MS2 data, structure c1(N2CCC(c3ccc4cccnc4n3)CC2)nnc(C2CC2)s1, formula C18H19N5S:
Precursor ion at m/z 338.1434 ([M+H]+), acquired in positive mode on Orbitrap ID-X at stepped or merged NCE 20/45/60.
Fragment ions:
{338.1430, 100} = C18H20N5S+
{197.1073, 59} = C13H13N2+
{171.0915, 11} = C11H11N2+
{168.0681, 8} = C11H8N2+
{169.0759, 7} = C11H9N2+
{195.0916, 6} = C13H11N2+
{182.0838, 5} = C12H10N2+
{181.0761, 4} = C12H9N2+
{256.0904, 3}
{131.0601, 2} = C8H7N2+
{183.0916, 2} = C12H11N2+
